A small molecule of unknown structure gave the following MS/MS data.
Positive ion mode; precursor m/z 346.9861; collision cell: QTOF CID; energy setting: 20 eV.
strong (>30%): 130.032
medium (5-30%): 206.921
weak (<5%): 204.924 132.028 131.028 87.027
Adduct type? [M+H]+. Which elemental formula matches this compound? C12H12BrFN2O2S. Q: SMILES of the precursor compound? C1CN(C(=O)C(=O)Nc2cc(Br)ccc2F)CCS1.
